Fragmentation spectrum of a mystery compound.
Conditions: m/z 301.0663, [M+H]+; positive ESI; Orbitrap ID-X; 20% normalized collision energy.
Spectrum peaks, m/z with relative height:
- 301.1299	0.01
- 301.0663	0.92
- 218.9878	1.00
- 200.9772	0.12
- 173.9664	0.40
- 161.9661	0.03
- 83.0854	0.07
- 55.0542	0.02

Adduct [M+H]+ -> M = 301.0663 - 1.0073 = 300.0590 Da
The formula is C11H17BrN4O (+1.5 ppm, RDBE 5).
Consistent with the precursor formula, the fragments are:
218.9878 C5H8BrN4O+, loss of C6H10
200.9772 C5H6BrN4+, loss of C6H12O
173.9664 C4H5BrN3+, loss of C7H13NO
83.0854 C6H11+, loss of C5H7BrN4O
Portions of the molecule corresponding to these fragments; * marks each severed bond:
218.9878 *NC(=O)Cn1cc(Br)c(N)n1
173.9664 *Cn1cc(Br)c(N)n1
83.0854 *C1CCCCC1
Output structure Nc1nn(CC(=O)NC2CCCCC2)cc1Br, formula C11H17BrN4O.
